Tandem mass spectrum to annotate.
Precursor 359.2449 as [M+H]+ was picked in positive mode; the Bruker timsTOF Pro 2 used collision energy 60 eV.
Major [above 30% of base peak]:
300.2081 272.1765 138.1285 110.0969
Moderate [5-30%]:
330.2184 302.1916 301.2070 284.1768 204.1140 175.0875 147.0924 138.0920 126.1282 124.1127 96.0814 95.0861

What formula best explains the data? C20H30N4O2. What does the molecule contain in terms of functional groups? amide; secondary amine; piperidine; imidazole. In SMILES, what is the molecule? O=C(Cn1cnc2c1CCNC21CCOCC1)N1CCC2(CCC2)CC1.
